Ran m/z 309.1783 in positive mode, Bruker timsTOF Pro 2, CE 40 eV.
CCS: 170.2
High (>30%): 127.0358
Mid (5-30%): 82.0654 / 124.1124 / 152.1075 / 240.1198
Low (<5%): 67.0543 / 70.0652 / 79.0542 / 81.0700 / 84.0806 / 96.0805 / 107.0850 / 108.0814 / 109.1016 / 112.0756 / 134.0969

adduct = [M+H]+
formula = C17H22F2N2O
smiles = CN(Cc1ccc(F)cc1F)C(=O)C1CCCNC1C1CC1
name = (2R,3R)-2-cyclopropyl-N-[(2,4-difluorophenyl)methyl]-N-methylpiperidine-3-carboxamide
